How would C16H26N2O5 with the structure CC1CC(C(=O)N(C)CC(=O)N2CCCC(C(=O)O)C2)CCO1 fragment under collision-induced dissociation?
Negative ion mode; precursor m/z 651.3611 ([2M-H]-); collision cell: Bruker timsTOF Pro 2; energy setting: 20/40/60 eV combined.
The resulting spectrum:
TALL, over 30% | 325.1775 [C16H25N2O5-]
MEDIUM, 5 to 30% | 281.1869 [C15H25N2O3-]	128.0709 [C6H10NO2-]
SHORT, up to 5% | 155.1160
CCS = 253.1
